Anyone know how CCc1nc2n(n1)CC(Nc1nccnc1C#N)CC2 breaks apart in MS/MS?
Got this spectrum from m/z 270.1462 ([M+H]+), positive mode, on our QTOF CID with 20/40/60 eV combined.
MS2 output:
Strong | 270.147,150.103
Medium | 159.067,124.087,78.034
Weak | 132.056,135.079,79.029,173.082,95.060,111.079,148.087,105.045,185.082,138.103,156.056,122.072,134.072
Collision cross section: 163.9
